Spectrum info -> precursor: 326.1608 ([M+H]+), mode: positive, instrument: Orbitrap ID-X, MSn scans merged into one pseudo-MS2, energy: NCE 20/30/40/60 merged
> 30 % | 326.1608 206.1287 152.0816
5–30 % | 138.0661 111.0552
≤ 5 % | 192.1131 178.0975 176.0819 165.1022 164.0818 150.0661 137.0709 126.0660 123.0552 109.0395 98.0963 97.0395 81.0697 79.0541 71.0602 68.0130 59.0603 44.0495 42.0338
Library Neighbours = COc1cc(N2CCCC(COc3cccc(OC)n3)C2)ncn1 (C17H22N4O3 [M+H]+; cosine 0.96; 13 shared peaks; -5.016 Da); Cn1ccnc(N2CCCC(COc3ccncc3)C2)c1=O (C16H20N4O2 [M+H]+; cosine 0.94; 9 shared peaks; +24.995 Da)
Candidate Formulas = C17H27NOS2 (+0.4 ppm), C14H23ClF3N3 (+0.8 ppm), C9H23N7O4S (+0.9 ppm), C17H19N5O2 (-1.1 ppm); 15 CHNOPSFCl formulas within 5 ppm
Formula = C17H19N5O2
Smiles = COc1cc(N2CCCC(COc3cc(C#N)ccn3)C2)ncn1
